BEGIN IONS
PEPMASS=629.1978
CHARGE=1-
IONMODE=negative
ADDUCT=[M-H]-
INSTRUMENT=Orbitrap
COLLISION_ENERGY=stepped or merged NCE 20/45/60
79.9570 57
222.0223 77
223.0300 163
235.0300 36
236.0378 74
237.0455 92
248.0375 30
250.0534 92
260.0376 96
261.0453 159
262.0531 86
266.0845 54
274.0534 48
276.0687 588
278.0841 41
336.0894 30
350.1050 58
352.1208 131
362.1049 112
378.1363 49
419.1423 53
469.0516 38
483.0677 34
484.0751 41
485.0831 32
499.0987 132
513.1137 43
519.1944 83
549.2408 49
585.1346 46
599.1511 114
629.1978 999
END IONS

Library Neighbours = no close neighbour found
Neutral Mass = 630.2070
Candidate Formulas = C31H33ClF2N4O6 (-0.9 ppm), C30H33F3N6O2S2 (-1.2 ppm), C17H37F6N6O8PS (+2.4 ppm), C31H38N2O8S2 (-3.0 ppm), C20H43N2O16PS (-3.2 ppm); 463 CHNOPSFCl formulas within 5 ppm
Formula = C31H38N2O8S2
Fragments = 599.1511 C29H31N2O8S2-; 519.1944 C29H31N2O5S-; 499.0987 C24H23N2O6S2-; 276.0687 C14H14NO3S-; 262.0531 C13H12NO3S-; 260.0376 C13H10NO3S-; 250.0534 C12H12NO3S-; 222.0223 C10H8NO3S-
Smiles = CCN1C(=CC=CC2=[N+](CCCCCC(=O)O)c3ccc(S(=O)(=O)O)cc3C2(C)C)C(C)(C)c2cc(S(=O)(=O)[O-])ccc21
